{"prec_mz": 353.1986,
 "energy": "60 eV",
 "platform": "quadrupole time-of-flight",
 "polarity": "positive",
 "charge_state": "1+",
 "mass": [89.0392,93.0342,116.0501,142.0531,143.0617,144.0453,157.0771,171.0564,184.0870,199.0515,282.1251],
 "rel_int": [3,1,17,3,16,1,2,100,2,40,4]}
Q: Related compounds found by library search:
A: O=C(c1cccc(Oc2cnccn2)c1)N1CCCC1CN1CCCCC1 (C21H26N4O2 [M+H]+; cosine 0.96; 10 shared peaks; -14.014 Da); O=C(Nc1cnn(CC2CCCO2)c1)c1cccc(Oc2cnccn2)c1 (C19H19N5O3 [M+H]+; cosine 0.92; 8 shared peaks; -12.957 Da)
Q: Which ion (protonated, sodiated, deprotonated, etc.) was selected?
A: [M+H]+
Q: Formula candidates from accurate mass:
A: C20H24N4O2 (+4.0 ppm), C17H28N4O2S (-5.6 ppm), C15H22F2N8 (-6.3 ppm), C13H21FN10O (+8.3 ppm); 37 CHNOPSFCl formulas within 10 ppm
Q: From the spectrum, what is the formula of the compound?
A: C20H24N4O2
Q: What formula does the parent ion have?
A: C20H25N4O2+
Q: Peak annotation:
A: 282.1251 C16H16N3O2+; 199.0515 C11H7N2O2+; 171.0564 C10H7N2O+; 143.0617 C9H7N2+; 116.0501 C8H6N+
Q: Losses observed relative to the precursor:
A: C4H9N (pyrrolidine) to 282.1251
Q: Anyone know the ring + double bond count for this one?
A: 11
Q: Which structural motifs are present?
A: amide; tertiary amine; benzene ring; pyrrolidine
Q: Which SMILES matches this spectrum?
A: O=C(c1cccc(Oc2cnccn2)c1)N1CCCC1CN1CCCC1
Q: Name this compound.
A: 2-(3-{2-[(pyrrolidin-1-yl)methyl]pyrrolidine-1-carbonyl}phenoxy)pyrazine
